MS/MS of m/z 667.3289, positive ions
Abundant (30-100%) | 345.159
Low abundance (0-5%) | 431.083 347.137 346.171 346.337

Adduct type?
[2M+Na]+
Formula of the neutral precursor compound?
C17H23FN2O3
Peak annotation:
345.159 C17H23FN2NaO3+
MS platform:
Bruker timsTOF Pro 2
Which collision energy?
20 eV
CCS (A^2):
235.7
